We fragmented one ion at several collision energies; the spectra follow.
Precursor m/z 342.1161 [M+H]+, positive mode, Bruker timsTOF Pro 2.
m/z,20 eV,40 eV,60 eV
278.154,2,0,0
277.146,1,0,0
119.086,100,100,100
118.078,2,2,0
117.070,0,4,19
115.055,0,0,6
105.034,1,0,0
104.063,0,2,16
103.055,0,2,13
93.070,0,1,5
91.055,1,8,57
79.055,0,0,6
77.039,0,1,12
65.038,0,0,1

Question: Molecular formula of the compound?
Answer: C19H19NO3S
Question: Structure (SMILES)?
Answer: c1cccc(-c2cc(CS(=O)(=O)Cc3cc(C)ccc3C)no2)c1
